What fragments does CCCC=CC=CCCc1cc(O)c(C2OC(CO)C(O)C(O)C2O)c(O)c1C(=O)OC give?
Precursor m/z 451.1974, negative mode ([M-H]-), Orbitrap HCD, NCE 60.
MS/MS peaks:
m/e  Abundance [%]  label
133.0295  7  C8H5O2-
146.0372  8  C9H6O2-
161.0244  18  C9H5O3-
162.0322  100  C9H6O3-
183.0812  39
190.0268  14  C10H6O4-
193.0653  7
299.1274  17  C18H19O4-
